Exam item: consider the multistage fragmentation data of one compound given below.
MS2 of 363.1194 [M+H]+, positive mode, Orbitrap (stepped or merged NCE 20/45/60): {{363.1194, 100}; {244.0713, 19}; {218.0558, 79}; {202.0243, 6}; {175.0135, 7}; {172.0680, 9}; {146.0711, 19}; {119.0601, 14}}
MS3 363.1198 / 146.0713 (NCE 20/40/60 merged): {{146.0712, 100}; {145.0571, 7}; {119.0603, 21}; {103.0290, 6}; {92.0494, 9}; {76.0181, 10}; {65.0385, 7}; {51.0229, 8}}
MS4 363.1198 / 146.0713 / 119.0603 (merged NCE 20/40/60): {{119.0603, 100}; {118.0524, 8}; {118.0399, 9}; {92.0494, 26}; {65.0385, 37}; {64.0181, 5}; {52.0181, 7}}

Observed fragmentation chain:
C16H17F2N6S+, minus C8H9F2N3S gives C8H8N3+, minus CHN gives C7H7N2+
1. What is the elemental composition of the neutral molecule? C16H16F2N6S
2. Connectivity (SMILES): CSc1nc(C(F)F)cc(N2CCN(c3ccc(C#N)nc3)CC2)n1
3. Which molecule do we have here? 5-{4-[6-(difluoromethyl)-2-(methylsulfanyl)pyrimidin-4-yl]piperazin-1-yl}pyridine-2-carbonitrile
